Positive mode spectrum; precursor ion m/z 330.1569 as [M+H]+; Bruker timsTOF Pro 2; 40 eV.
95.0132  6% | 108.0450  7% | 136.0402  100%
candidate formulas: C16H19N5O3 (+2.5 ppm), C12H24FNO8 (+3.1 ppm), C21H19N3O (-9.7 ppm); 41 CHNOPSFCl formulas within 10 ppm
formula: C16H19N5O3
groups: amide, methoxy, pyridine, piperazine, pyrimidine
smiles: COc1ccnc(N2CCN(C(=O)c3ccc(=O)n(C)c3)CC2)n1
name: 5-[4-(4-methoxypyrimidin-2-yl)piperazine-1-carbonyl]-1-methyl-1,2-dihydropyridin-2-one
